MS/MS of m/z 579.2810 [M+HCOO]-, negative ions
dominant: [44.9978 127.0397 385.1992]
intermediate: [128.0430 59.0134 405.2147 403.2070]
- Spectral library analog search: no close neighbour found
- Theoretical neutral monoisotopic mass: 534.2829
- Molecular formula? C29H42O9
- Which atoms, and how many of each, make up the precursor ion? C30H43O11-
- Any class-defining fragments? 59.0134 = acetate or sugar cross-ring ion
- RDBE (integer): 9
- What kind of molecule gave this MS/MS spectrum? Steroids and steroid derivatives
- SMILES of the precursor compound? CC1OC(OC2CCC3(C=O)C4CCC5(C)C(C6=CC(=O)OC6)CCC5(O)C4CCC3(O)C2)CC(O)C1O
- Best-documented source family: Brassicaceae
- MS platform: Orbitrap ID-X
- Which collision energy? 30% (normalized)
